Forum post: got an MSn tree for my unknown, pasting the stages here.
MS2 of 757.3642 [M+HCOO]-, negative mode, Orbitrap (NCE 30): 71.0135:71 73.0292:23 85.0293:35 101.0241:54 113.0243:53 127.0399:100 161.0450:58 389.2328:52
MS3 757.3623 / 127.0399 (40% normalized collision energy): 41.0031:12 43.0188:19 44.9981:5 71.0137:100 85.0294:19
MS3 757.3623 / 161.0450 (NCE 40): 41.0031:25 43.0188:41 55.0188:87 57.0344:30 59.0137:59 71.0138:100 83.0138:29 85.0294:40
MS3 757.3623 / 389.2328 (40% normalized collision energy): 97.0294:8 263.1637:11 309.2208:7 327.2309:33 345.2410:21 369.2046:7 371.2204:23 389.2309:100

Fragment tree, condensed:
C37H57O16-, minus C31H50O13 gives C6H7O3-
C37H57O16-, minus C31H48O11 gives C6H9O5-
C37H57O16-, minus C14H24O11 gives C23H33O5-
1. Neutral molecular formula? C36H56O14
2. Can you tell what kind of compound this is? Steroid lactones
3. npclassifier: Terpenoids / Steroids / Cardenolides
4. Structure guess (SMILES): COC1C(O)C(OC2CC(O)C3(C)C(CCC4C3CCC3(C)C(C5=CC(=O)OC5)CCC43O)C2)OC(C)C1OC1OC(CO)C(O)C(O)C1O
5. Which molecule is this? Acobioside a
6. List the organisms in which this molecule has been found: Acokanthera oblongifolia
